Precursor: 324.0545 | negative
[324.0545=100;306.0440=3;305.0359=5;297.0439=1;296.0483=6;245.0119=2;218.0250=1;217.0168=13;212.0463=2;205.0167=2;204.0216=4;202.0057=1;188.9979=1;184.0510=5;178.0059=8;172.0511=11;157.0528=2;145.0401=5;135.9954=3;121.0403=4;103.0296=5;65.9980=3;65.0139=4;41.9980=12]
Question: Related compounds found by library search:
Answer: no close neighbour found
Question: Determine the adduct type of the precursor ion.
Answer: [M-H]-
Question: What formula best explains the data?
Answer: C17H12ClN3O2
Question: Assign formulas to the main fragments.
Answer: 217.0168 C11H6ClN2O-, 204.0216 C11H7ClNO-, 184.0510 C10H6N3O-, 121.0403 C6H5N2O-, 103.0296 C6H3N2-, 41.9980 CNO-
Question: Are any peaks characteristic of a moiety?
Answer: 41.9980 = cyanate
Question: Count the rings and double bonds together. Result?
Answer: 13
Question: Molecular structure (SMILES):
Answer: O=C(NN=Cc1ccc(-c2ccc(Cl)cc2)o1)c1cccnc1
Question: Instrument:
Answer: Orbitrap ID-X
Question: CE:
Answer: merged NCE 20/45/60
